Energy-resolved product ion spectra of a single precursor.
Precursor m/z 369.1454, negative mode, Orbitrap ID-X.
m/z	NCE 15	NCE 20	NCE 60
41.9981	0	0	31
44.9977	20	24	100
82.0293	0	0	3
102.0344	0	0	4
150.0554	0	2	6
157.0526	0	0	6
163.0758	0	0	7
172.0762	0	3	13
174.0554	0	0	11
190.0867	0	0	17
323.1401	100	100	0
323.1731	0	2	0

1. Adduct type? [M+HCOO]-
2. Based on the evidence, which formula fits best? C19H20N2O3
3. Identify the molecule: rac-3-methoxy-N-[(2R,3S)-6-oxo-2-phenylpiperidin-3-yl]benzamide
4. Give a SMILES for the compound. COc1cccc(C(=O)NC2CCC(=O)NC2c2ccccc2)c1
